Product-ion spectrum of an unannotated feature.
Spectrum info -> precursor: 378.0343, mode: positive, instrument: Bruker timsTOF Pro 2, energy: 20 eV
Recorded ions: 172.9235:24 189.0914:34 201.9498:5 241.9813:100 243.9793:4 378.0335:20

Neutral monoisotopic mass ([M+H]+): 378.0343 - 1.0073 = 377.0270 Da
The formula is C17H16BrNO4 (+2.0 ppm, RDBE 10).
Peak-by-peak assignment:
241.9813 C9H9BrNO2+, loss of C8H8O2
201.9498 C6H5BrNO2+, loss of C11H12O2
189.0914 C12H13O2+, loss of C5H4BrNO2
172.9235 C5H2BrO2+, loss of C12H15NO2
Portions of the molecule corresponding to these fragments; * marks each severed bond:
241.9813 *C1CCCN1C(=O)c1occc1Br
201.9498 *CN(*)C(=O)c1occc1Br
189.0914 *CCCC(*)c1cccc2c1OCCO2
172.9235 *C(=O)c1occc1Br
Everything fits O=C(c1occc1Br)N1CCCC1c1cccc2c1OCCO2, a C17H16BrNO4 molecule.
Stereochemistry: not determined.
